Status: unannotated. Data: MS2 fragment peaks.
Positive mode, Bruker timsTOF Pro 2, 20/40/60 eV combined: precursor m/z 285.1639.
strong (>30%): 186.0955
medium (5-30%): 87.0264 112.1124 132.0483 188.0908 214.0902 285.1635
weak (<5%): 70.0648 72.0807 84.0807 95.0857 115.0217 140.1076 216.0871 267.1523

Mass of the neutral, [M+H]+ basis: 285.1639 - 1.0073 = 284.1566 Da
Formula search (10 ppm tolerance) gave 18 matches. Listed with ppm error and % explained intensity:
C14H24N2O2S +2.7 ppm, 95%
C9H25ClN6S +5.7 ppm, 29%
C7H21FN8OS +8.2 ppm, 80%
Result: C14H24N2O2S explains the most MS/MS signal at +2.7 ppm, RDBE 4.
Fragment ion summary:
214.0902 C10H16NO2S+, loss of C4H9N
186.0955 C9H16NOS+, loss of C5H9NO
132.0483 C5H10NOS+, loss of C9H15NO
112.1124 C7H14N+, loss of C7H11NO2S
87.0264 C4H7S+, loss of C10H18N2O2
Taken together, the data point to CC(C)(SCC(=O)NC1CCC1)C(=O)NC1CCC1 (C14H24N2O2S).
